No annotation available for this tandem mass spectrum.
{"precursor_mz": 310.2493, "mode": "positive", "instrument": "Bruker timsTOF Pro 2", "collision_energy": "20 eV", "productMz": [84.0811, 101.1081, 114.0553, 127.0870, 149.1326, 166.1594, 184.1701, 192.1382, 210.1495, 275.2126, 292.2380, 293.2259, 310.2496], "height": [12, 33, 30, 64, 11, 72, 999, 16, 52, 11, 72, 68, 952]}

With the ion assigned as [M+H]+, the free molecule has mass 310.2493 - 1.0073 = 309.2420.
7 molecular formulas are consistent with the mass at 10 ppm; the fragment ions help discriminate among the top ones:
C10H31N9S -0.9 ppm, 1%
C17H31N3O2 +1.3 ppm, 86%
C10H28FN9O +6.3 ppm, 8%
C13H27N9 +10.0 ppm, 7%
Only C17H31N3O2 explains m/z 166.1594, assigning it to C11H20N+; C10H28FN9O does not.
Formula C17H31N3O2 matches the most product ion signal (+1.3 ppm, 4 rings plus double bonds).
Assign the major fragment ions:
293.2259 C17H29N2O2+, loss of ammonia (H3N)
292.2380 C17H30N3O+, loss of water (H2O)
210.1495 C12H20NO2+, loss of C5H12N2
184.1701 C11H22NO+, loss of C6H10N2O
166.1594 C11H20N+, loss of C6H12N2O2
127.0870 C6H11N2O+, loss of C11H21NO
101.1081 C5H13N2+, loss of C12H19NO2
Annotated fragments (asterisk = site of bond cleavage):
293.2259 *C1(CNC(=O)N2CCCC2C2CC(C)CCC2O)CCC1
292.2380 *C1CCC(C)CC1C1CCCN1C(=O)NCC1(N)CCC1
210.1495 *C(=O)N1CCCC1C1CC(C)CCC1O
184.1701 *N1CCCC1C1CC(C)CCC1O
We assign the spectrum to N-[(1-aminocyclobutyl)methyl]-2-(2-hydroxy-5-methylcyclohexyl)pyrrolidine-1-carboxamide, formula C17H31N3O2, SMILES CC1CCC(O)C(C2CCCN2C(=O)NCC2(N)CCC2)C1.
Stereo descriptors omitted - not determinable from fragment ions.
